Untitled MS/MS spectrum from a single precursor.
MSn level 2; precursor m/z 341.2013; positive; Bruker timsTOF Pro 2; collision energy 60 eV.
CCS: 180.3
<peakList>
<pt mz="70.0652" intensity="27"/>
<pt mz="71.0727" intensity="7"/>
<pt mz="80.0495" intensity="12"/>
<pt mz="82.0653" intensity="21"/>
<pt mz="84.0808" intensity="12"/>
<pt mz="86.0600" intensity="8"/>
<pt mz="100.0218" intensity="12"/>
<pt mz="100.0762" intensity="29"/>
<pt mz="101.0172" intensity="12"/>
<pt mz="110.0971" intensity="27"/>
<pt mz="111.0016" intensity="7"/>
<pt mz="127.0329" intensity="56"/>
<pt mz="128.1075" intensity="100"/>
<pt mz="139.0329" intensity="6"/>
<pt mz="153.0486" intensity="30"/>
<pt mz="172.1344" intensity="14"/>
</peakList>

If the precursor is [M+H]+, then M = 341.2013 - 1.0073 = 340.1940 Da.
There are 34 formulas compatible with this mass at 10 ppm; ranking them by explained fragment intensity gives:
C16H28N4O2S +2.1 ppm, 98%
C9H25FN10OS +6.7 ppm, 83%
C15H30ClFN2O3 +3.3 ppm, 74%
C14H30FN2O4P +3.8 ppm, 72%
C13H29FN4O3S -1.2 ppm, 69%
Peak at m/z 172.1344: consistent with C9H18NO2+ from C16H28N4O2S, impossible for C9H25FN10OS.
Result: C16H28N4O2S explains the most MS/MS signal at +2.1 ppm, RDBE 5.
Assigned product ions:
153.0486 C7H9N2S+, loss of C9H20N2O2
128.1075 C7H14NO+, loss of C9H15N3OS
127.0329 C5H7N2S+, loss of C11H22N2O2
110.0971 C7H12N+, loss of C9H17N3O2S
100.0762 C5H10NO+, loss of C11H19N3OS; methylene-morpholinium
82.0653 C5H8N+, loss of C11H21N3O2S
70.0652 C4H8N+, loss of C12H21N3O2S
Proposed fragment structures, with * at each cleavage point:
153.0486 *CCN(CC*)c1nccs1
128.1075 *CN1CC(C)OC(C)C1
Identified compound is 1-(2,6-dimethylmorpholin-4-yl)-3-[4-(1,3-thiazol-2-yl)piperazin-1-yl]propan-2-ol; C16H28N4O2S; CC1CN(CC(O)CN2CCN(c3nccs3)CC2)CC(C)O1
